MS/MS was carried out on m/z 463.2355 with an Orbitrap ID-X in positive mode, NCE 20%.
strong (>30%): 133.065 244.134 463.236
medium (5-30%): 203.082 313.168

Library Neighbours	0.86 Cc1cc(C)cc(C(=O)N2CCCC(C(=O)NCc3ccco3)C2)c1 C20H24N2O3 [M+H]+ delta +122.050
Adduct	[M+H]+
Formula	C26H30N4O4
Smiles	Cc1cc(C)cc(C(=O)N2CCCC(C(=O)NCc3cccc(C4(C)NC(=O)NC4=O)c3)C2)c1
